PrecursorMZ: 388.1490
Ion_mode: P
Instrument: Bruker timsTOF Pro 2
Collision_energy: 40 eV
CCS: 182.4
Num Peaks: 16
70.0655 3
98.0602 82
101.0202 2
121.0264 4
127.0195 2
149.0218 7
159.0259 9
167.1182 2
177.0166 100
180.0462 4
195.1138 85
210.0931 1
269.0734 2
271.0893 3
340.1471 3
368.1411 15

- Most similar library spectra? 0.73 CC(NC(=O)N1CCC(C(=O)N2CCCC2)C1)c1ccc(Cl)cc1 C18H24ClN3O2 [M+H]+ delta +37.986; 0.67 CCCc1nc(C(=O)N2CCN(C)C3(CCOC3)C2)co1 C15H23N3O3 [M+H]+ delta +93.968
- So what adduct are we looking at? [M+H]+
- Neutral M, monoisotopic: 387.1406
- Candidate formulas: C19H24ClF2NO3 (+1.2 ppm), C17H20F3N3O4 (+2.9 ppm), C13H19F2N9OS (+4.1 ppm), C16H18FN9S (+7.1 ppm); 109 CHNOPSFCl formulas within 10 ppm
- What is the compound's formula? C17H20F3N3O4
- Assign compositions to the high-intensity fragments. 368.1411 C17H20F2N3O4+; 177.0166 C7H4F3O2+; 149.0218 C6H4F3O+; 121.0264 C5H4F3+; 98.0602 C5H8NO+
- Detected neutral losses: FH (hydrogen fluoride) to 368.1411
- Annotated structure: Cc1cc(C(=O)N2CCN(C(=O)C(=O)N3CCCC3)CC2)c(C(F)(F)F)o1
